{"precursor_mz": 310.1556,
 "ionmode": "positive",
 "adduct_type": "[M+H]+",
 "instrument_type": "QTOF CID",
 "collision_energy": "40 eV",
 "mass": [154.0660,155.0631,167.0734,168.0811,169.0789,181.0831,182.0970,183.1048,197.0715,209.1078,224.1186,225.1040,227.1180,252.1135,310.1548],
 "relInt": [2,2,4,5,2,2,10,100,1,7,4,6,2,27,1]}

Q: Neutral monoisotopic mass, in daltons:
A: 309.1477
Q: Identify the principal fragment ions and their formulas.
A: 252.1135 C15H14N3O+, 224.1186 C14H14N3+, 183.1048 C13H13N+, 182.0970 C13H12N+, 168.0811 C12H10N+, 167.0734 C12H9N+
Q: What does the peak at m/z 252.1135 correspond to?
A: C15H14N3O+
Q: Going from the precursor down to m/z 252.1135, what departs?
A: C3H6O
Q: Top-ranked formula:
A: C18H19N3O2
Q: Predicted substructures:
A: methoxy, benzene ring, pyridine
Q: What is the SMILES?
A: COCCc1noc(-c2cc(C3CC3)nc3ccc(C)cc23)n1
